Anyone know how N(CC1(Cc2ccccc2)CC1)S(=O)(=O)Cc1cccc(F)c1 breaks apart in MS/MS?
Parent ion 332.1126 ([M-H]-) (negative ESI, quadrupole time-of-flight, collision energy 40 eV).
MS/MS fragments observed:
63.9632 100
64.9715 26
78.9739 22
91.9810 9
109.0465 8
158.0971 17
222.0610 7
332.1088 4
CCS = 178.7
